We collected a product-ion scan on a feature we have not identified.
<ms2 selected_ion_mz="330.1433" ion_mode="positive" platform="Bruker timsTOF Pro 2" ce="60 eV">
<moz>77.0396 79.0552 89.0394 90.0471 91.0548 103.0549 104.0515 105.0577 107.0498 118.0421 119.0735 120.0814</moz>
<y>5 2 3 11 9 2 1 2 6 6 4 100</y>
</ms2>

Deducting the [M+H]+ adduct from the precursor gives 330.1433 - 1.0073 = 329.1360 Da.
Mass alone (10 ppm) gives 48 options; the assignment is C15H18F3N3O2, error +2.8 ppm, RDBE 7.
The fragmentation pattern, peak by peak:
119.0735 C8H9N+, loss of C7H10F3N2O2
91.0548 C7H7+, loss of C8H12F3N3O2; benzyl/tropylium
Taken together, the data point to (3S,4S)-1-{[4-(methylcarbamoyl)phenyl]methyl}-4-(trifluoromethyl)pyrrolidine-3-carboxamide (C15H18F3N3O2; CNC(=O)c1ccc(CN2CC(C(N)=O)C(C(F)(F)F)C2)cc1).
